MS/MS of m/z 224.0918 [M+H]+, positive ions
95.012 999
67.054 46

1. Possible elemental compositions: C11H13NO4 (+0.3 ppm), C9H15F2NOS (+1.3 ppm), C6H14ClN5O2 (+4.1 ppm); 4 CHNOPSFCl formulas within 5 ppm
2. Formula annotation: C11H13NO4
3. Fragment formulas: 95.012 C5H3O2+, 67.054 C5H7+
4. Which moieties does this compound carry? carboxylic acid, amide, piperidine, furan
5. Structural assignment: O=C(O)C1CCCN(C(=O)c2ccco2)C1
6. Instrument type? Orbitrap ID-X
7. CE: NCE 60
